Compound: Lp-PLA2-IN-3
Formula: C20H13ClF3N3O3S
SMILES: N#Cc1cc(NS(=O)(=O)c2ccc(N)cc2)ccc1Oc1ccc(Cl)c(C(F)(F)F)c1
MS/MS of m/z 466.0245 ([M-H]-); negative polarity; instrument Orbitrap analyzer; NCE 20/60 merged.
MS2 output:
mz,intensity,formula
63.9620,10,O2S-
65.9982,3,
92.0502,5,C6H6N-
107.0373,5,
155.0045,6,
156.0123,100,C6H6NO2S-
287.0371,12,
466.0226,70,C20H12ClF3N3O3S-
